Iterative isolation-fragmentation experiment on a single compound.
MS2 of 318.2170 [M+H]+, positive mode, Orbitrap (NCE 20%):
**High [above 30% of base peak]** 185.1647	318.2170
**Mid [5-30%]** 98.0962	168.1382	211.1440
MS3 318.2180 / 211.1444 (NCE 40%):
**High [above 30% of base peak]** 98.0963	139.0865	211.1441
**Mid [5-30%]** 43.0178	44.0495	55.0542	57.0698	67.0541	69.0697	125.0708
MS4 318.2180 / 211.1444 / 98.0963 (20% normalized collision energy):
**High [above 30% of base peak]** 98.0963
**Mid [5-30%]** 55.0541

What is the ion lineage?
C18H28N3O2+, minus C7H9N gives C11H19N2O2+, minus C5H7NO2 gives C6H12N+
{"formula": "C18H27N3O2", "smiles": "Cc1cccc(NC(=O)NC2CCN(CC3CCOC3)CC2)c1"}
